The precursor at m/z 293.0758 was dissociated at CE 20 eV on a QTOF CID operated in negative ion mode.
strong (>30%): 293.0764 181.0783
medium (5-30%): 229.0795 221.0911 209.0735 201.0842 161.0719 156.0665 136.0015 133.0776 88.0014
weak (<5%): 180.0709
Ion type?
[M-H]-
What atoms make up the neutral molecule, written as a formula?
C11H13F3N2O4
Assign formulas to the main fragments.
209.0735 C10H10FN2O2-; 156.0665 C7H10NO3-; 133.0776 C8H9N2-
Canonical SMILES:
CCCCC(NC(=O)c1ncoc1C(F)(F)F)C(=O)O
